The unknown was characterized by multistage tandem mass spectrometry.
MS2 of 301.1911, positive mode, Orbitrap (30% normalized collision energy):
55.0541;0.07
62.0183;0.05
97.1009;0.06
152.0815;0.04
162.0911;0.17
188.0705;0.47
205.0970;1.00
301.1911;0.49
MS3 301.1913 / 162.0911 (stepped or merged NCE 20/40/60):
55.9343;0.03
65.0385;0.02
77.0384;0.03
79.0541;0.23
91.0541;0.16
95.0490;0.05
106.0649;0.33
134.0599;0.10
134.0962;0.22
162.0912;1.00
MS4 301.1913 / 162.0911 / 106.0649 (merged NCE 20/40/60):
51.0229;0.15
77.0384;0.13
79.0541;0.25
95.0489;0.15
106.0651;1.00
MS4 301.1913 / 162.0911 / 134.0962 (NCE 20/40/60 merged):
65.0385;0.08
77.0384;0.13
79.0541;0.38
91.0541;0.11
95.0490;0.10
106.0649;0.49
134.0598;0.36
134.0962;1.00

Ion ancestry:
C18H25N2O2+, minus C8H13NO gives C10H12NO+, minus C3H4O gives C7H8N+
C18H25N2O2+, minus C8H13NO gives C10H12NO+, minus CO gives C9H12N+
ADDUCT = [M+H]+
FORMULA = C18H24N2O2
NAME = N-CYCLOHEPTYL-1-ETHYL-2-OXO-2,3-DIHYDRO-1H-INDOLE-5-CARBOXAMIDE
SMILES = CCN1C(=O)Cc2cc(C(=O)NC3CCCCCC3)ccc21
